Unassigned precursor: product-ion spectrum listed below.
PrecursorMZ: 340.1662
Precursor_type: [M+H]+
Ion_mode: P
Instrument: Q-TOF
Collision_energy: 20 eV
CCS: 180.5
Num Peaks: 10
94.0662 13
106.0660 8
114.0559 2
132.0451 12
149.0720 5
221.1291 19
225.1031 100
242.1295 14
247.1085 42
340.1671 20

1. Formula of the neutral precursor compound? C19H21N3O3
2. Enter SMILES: O=C(Nc1ccccc1)Nc1cccc(CNC(=O)C2CCOC2)c1
3. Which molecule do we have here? N-({3-[(phenylcarbamoyl)amino]phenyl}methyl)oxolane-3-carboxamide
